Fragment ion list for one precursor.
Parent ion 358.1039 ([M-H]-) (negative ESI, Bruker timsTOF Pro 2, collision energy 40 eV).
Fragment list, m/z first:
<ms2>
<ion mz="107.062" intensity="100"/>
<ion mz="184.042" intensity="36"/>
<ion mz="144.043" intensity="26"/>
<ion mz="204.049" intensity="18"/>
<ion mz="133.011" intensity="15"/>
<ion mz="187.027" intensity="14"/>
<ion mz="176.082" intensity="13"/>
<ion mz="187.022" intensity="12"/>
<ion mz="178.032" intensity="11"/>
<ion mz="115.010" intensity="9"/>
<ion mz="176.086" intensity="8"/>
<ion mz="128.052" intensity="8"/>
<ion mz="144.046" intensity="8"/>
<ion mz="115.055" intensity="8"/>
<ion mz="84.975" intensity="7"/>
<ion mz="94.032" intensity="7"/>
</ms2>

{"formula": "C18H18FN3O2S", "smiles": "Cc1ccc(NC(=O)C2CSC(Cc3ccccc3F)C(=O)N2)nc1", "name": "6-[(2-fluorophenyl)methyl]-N-(5-methylpyridin-2-yl)-5-oxothiomorpholine-3-carboxamide"}
